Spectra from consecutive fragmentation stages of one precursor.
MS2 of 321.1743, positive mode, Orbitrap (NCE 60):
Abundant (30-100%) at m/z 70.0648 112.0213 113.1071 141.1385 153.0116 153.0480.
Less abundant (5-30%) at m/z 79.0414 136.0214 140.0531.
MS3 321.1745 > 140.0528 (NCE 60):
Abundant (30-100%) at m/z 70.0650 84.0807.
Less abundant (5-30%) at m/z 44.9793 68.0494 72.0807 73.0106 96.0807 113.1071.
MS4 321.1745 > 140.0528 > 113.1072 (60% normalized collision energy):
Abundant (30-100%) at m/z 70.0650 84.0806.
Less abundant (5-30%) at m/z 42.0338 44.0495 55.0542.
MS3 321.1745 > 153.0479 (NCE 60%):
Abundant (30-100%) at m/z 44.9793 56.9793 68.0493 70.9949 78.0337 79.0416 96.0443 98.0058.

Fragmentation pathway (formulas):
C16H25N4OS+ -(C9H16N2O)-> C7H9N2S+
1. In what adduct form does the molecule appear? [M+H]+
2. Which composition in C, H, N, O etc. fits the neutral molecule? C16H24N4OS
3. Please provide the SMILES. Cc1nsc(NC2CC2)c1C(=O)N1CCC(N2CCCC2)C1
